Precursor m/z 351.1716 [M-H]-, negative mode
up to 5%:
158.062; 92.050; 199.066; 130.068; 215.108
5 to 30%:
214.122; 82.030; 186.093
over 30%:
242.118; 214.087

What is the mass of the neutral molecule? 352.1787. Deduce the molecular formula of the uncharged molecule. C21H24N2O3. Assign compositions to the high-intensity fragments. 242.118 C15H16NO2-, 214.122 C14H16NO-, 214.087 C13H12NO2-. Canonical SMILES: O=C(NCC1(c2ccccc2)CCC1)C1CC(=O)N(Cc2ccco2)C1. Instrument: Bruker timsTOF Pro 2. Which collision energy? 40 eV. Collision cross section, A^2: 191.1.
